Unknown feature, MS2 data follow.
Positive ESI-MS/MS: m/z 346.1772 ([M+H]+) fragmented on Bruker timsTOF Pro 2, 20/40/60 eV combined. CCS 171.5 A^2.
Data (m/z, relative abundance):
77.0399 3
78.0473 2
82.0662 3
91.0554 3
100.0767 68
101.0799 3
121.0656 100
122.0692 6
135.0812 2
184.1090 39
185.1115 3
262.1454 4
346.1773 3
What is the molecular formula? C18H23N3O4
What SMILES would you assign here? COc1ccc(CCC(=O)N2CCOC(C)C2c2nc(C)no2)cc1
